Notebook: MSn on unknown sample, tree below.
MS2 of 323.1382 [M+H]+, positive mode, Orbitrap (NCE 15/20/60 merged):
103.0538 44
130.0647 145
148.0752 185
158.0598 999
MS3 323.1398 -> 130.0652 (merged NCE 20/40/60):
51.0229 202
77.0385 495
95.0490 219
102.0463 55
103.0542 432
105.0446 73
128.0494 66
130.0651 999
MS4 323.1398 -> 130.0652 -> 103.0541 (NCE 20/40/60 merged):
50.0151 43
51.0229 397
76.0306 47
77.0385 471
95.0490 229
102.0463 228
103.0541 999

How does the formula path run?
C19H19N2O3+ -(C10H11NO3)-> C9H8N+ -(CHN)-> C8H7+
1. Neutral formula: C19H18N2O3
2. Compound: EiM08-36796
3. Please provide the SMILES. Cn1ccc2cc(C(=O)NC(Cc3ccccc3)C(=O)O)ccc21
